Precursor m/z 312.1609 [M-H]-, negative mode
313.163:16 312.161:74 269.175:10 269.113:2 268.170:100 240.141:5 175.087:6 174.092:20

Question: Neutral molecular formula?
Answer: C19H23NO3
Question: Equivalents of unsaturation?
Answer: 9
Question: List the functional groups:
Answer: carboxylic acid; amide; benzene ring; pyrrolidine
Question: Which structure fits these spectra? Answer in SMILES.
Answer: O=C(O)C1CN(C(=O)c2ccc(C3CCC3)cc2)CC1C1CC1
Question: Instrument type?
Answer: Bruker timsTOF Pro 2
Question: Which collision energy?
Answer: 20/40/60 eV combined
Question: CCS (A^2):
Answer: 199.6
